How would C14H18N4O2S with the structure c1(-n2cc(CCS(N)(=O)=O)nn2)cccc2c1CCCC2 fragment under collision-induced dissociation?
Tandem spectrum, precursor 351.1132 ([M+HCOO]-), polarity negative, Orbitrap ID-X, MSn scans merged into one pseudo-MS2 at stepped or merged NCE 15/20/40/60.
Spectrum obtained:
44.9979 (11), 61.9706 (43, NOS-), 63.9624 (16, O2S-), 78.9734 (3, HNO2S-), 79.9812 (100, H2NO2S-), 146.0977 (2), 171.0930 (3), 199.1243 (6), 277.1016 (48), 305.1074 (78, C14H17N4O2S-)
